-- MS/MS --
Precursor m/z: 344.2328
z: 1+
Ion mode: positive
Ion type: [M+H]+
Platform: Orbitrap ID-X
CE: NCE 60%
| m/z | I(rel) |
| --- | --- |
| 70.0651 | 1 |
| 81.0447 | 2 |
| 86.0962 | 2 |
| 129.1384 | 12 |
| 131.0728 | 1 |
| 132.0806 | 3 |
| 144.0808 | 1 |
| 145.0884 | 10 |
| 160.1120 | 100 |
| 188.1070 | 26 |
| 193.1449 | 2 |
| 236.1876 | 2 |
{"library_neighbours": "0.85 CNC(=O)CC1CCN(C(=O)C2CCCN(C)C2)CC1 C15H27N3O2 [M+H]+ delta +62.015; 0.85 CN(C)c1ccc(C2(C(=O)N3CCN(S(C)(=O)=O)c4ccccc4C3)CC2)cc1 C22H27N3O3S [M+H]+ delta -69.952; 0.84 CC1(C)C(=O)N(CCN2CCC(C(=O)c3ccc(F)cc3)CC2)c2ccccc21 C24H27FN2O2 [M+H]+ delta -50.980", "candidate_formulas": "C10H27F2N9O2 (-0.2 ppm), C20H29N3O2 (-1.3 ppm), C12H31ClFN7O (-2.2 ppm); 11 CHNOPSFCl formulas within 5 ppm", "formula": "C20H29N3O2", "precursor_ion": "C20H30N3O2+", "rdbe": "8", "class": "Carboxylic acids and derivatives / Amino acids, peptides, and analogues", "groups": "amide; lactam; tertiary amine; benzene ring; piperazine", "smiles": "CCCN1CCN(C(=O)CN2C(=O)C(C)(C)c3cc(C)ccc32)CC1", "name": "3,3,5-TRIMETHYL-1-[2-OXO-2-(4-PROPYLPIPERAZIN-1-YL)ETHYL]-2,3-DIHYDRO-1H-INDOL-2-ONE"}
